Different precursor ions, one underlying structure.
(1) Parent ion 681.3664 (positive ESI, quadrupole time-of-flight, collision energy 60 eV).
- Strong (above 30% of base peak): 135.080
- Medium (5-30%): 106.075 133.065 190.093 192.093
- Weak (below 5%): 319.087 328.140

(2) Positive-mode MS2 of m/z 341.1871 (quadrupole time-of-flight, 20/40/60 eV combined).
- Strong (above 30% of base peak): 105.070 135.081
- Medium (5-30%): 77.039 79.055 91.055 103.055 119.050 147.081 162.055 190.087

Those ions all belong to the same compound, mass 340.1796 from 681.3664 as [2M+H]+; 340.1798 from 341.1871 as [M+H]+.
FORMULA	C20H24N2O3
FRAGMENTS	from the [2M+H]+ precursor, 135.080 C9H11O+, 133.065 C9H9O+
SMILES	C1C(Oc2ccccc2)CCN1C(=O)NCc1ccc(C)cc1OC
